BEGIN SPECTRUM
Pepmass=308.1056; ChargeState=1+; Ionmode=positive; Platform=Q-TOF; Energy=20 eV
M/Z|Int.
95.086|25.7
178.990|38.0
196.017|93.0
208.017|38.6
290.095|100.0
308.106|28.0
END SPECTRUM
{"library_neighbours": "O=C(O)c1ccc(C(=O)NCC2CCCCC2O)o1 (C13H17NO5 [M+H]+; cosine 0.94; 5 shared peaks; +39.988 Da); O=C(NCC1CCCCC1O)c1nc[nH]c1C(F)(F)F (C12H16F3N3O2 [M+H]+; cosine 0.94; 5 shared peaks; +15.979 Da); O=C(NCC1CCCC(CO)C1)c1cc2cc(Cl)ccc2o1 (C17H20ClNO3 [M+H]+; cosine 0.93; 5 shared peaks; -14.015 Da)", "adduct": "[M+H]+", "formula": "C16H18ClNO3", "smiles": "O=C(NCC1(CO)CCCC1)c1cc2cc(Cl)ccc2o1", "name": "5-chloro-N-{[1-(hydroxymethyl)cyclopentyl]methyl}-1-benzofuran-2-carboxamide"}
